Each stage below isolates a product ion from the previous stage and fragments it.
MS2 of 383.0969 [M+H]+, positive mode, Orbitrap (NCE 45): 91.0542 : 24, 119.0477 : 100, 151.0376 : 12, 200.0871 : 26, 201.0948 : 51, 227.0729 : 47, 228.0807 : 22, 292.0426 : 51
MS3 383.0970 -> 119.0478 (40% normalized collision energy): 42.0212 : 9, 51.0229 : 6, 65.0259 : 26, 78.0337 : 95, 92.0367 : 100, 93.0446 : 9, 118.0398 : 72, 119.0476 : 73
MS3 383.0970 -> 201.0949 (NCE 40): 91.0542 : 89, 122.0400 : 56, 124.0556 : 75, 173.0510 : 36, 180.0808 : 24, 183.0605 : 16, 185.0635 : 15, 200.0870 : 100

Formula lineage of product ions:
C19H16FN4O2S+ -(C13H11FNO2S)-> C6H5N3+
C19H16FN4O2S+ -(C6H4N3O2S)-> C13H12FN+
FORMULA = C19H15FN4O2S
SMILES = O=S(=O)(c1ccc2nncn2c1)N(Cc1ccccc1)c1cccc(F)c1
NAME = N-BENZYL-N-(3-FLUOROPHENYL)-[1,2,4]TRIAZOLO[4,3-A]PYRIDINE-6-SULFONAMIDE
